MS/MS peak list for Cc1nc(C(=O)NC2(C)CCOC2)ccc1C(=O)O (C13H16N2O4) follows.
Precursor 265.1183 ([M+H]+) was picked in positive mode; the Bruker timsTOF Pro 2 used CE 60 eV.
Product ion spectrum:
63.023 15 | 65.039 18 | 66.034 10 | 67.054 5 | 68.013 5 | 80.050 38 | 90.034 100 | 92.050 21 | 93.033 31 | 94.029 25 | 108.045 36 | 117.045 50 | 118.029 96 | 136.040 34 | 145.040 25 | 163.051 13
CCS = 160.2
